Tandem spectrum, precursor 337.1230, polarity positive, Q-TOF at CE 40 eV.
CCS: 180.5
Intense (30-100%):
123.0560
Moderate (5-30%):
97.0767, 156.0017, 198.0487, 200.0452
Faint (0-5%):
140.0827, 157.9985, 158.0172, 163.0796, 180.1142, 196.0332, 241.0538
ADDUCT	[M+H]+
NEUTRAL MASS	336.1153
PRECURSOR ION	C16H19ClFN4O+
FRAGMENTS	198.0487 C10H10ClFN+, 156.0017 C7H4ClFN+, 140.0827 C6H10N3O+, 123.0560 C6H7N2O+, 97.0767 C5H9N2+
FORMULA	C16H18ClFN4O
RDBE	9
GROUPS	amide; aniline nitrogen; benzene ring; pyrrolidine; pyrazole; aryl fluoride; aryl chloride
SMILES	Fc1cc(N2CCC(NC(=O)c3cc(C)nn3C)C2)ccc1Cl
